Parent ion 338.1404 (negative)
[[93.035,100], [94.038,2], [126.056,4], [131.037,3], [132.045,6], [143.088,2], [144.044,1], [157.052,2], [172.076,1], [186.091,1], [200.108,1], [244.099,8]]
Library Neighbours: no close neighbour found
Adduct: [M-H]-
Formula: C20H21NO4
Fragments: 244.099 C14H14NO3-; 132.045 C8H6NO-; 126.056 C6H8NO2-; 93.035 C6H5O-
Smiles: c1ccc(COc2ccccc2)c(C(=O)N2CCC(C(=O)O)CC2)c1
Instrument: Bruker timsTOF Pro 2
Collision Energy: 40 eV
Ccs: 188.4
